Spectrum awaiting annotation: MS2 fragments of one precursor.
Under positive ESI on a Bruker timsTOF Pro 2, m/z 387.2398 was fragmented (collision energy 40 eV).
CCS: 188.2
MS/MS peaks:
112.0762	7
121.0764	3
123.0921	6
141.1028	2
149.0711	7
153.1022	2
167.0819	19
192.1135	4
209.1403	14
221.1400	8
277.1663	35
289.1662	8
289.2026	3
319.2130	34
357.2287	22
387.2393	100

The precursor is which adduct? [M+H]+. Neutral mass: 386.2318. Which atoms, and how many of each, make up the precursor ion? C21H31N4O3+. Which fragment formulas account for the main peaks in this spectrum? 357.2287 C20H29N4O2+, 319.2130 C17H27N4O2+, 289.1662 C15H21N4O2+, 277.1663 C14H21N4O2+, 167.0819 C8H11N2O2+. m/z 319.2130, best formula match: C17H27N4O2+. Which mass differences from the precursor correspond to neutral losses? CH2O (formaldehyde) to 357.2287. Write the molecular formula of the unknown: C21H30N4O3. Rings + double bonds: 9. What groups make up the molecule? amide, imidazole. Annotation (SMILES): O=C(C1CCc2cncn2C1)N1CCN(C(=O)C2CC2)C2(CCOCC2)CC1.
